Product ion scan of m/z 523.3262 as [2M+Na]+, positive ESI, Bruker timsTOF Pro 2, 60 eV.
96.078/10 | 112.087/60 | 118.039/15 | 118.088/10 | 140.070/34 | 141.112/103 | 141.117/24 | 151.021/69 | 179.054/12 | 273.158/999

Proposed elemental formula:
C14H22N2O2
Label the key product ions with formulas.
273.158 C14H22N2NaO2+, 140.070 C7H10NO2+
Tentative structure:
CC1(C(N)=O)CN(C(=O)CC2CC3CCC2C3)C1
Assigned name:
1-(2-{bicyclo[2.2.1]heptan-2-yl}acetyl)-3-methylazetidine-3-carboxamide
